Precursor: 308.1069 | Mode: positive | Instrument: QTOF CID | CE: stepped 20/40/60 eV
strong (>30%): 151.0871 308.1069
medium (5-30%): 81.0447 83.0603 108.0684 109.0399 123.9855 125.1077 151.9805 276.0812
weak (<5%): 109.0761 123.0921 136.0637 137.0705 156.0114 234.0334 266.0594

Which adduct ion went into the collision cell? [M+H]+
Which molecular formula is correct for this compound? C14H17N3O3S
Please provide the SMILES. CC(C)c1cc(C(=O)Nc2cc(C(=O)OC)cs2)n(C)n1
